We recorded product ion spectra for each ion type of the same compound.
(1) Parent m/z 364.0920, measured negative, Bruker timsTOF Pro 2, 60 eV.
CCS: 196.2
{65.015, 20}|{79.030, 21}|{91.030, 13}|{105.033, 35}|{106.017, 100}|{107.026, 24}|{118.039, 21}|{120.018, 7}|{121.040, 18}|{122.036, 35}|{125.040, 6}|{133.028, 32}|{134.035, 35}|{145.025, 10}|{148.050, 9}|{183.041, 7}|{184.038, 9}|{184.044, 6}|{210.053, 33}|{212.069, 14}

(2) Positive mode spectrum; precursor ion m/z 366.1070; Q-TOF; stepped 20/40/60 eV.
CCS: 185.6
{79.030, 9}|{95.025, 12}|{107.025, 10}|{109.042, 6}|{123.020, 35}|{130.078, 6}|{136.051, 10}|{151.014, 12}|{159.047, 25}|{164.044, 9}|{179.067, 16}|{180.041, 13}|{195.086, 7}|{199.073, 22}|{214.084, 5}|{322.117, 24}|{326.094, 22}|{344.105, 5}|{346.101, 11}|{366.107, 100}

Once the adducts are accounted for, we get 365.0993 from 364.0920 as [M-H]-, 365.0997 from 366.1070 as [M+H]+.
{"formula": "C17H14F3N3O3", "fragments": "from the [M+H]+ precursor, 326.094 C17H13FN3O3+, 322.117 C16H15F3N3O+, 199.073 C11H10F3+, 180.041 C7H6N3O3+, 179.067 C11H9F2+", "smiles": "O=C(O)c1cnc(C(=O)N2CCC(c3cccc(C(F)(F)F)c3)C2)cn1"}
